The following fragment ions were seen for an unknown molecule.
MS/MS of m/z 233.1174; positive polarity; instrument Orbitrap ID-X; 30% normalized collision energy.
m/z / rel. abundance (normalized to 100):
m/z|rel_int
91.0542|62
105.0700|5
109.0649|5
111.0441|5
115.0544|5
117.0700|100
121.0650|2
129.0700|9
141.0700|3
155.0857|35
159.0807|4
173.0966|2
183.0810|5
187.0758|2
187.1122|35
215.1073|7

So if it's [M+H]+, the molecule itself is 233.1174 - 1.0073 = 232.1101 Da.
Filtering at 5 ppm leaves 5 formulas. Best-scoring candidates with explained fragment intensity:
C14H16O3 +0.8 ppm, 98%
C12H18F2S +1.7 ppm, 23%
C7H16N6OS -2.2 ppm, 26%
C11H17FO4 -4.2 ppm, 3%
C9H17ClN4O +4.5 ppm, 3%
Since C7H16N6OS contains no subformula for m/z 117.0700, and C14H16O3 yields C9H9+, the latter is preferred.
Scoring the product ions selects C14H16O3 (mass error +0.8 ppm, RDBE 7).
Annotated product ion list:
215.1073 C14H15O2+, loss of water (H2O)
187.1122 C13H15O+, loss of formic acid (or H2O + CO) (CH2O2)
155.0857 C12H11+, loss of C2H6O3
129.0700 C10H9+, loss of C4H8O3
117.0700 C9H9+, loss of C5H8O3
115.0544 C9H7+, loss of C5H10O3
111.0441 C6H7O2+, loss of C8H10O
105.0700 C8H9+, loss of C6H8O3
91.0542 C7H7+, loss of C7H10O3; benzyl/tropylium
What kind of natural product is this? Shikimates and Phenylpropanoids > Styrylpyrones
Detected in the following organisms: Piper methysticum, Piper majusculum
Record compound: Dihydrokavain [C14H16O3] COC1=CC(=O)OC(CCc2ccccc2)C1
